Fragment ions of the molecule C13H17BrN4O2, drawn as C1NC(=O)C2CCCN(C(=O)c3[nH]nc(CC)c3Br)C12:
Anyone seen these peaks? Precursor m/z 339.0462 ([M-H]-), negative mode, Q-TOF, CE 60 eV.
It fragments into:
(78.919,100) (Br-);
(116.923,3);
(117.930,9);
(120.020,9);
(172.972,32) (C5H6BrN2-);
(239.978,5) (C8H7BrN3O-)
